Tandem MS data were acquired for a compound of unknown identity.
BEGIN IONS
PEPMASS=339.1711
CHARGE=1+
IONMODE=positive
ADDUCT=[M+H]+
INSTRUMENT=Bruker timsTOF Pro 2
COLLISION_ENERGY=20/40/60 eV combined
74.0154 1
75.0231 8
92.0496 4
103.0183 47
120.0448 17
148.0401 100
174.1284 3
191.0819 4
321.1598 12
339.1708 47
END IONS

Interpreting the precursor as [M+H]+ gives M = 339.1711 - 1.0073, i.e. 338.1638 Da.
Neutral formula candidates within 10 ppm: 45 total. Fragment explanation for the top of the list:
C13H22N8OS +0.3 ppm, 100%
C20H22N2O3 +2.3 ppm, 100%
C15H23ClN6O +4.8 ppm, 100%
Tie-break: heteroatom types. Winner C20H22N2O3 (+2.3 ppm, RDBE 11); runner-up C13H22N8OS needs more element kinds.
Subformula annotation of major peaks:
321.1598 C20H21N2O2+, loss of water (H2O)
191.0819 C10H11N2O2+, loss of C10H12O
148.0401 C8H6NO2+, loss of C12H17NO
120.0448 C7H6NO+, loss of C13H17NO2
103.0183 C7H3O+, loss of C13H20N2O2
92.0496 C6H6N+, loss of C14H17NO3
75.0231 C6H3+, loss of C14H20N2O3
Putative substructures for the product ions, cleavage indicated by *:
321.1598 *CC1CN(C(=O)c2ccc(C(N)=O)cc2)CCC1c1ccccc1
148.0401 *C(=O)c1ccc(C(N)=O)cc1
120.0448 *c1ccc(C(N)=O)cc1
75.0231 *c1ccccc1
Identification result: 4-[(3R,4R)-3-(hydroxymethyl)-4-phenylpiperidine-1-carbonyl]benzamide (C20H22N2O3) with SMILES NC(=O)c1ccc(C(=O)N2CCC(c3ccccc3)C(CO)C2)cc1.
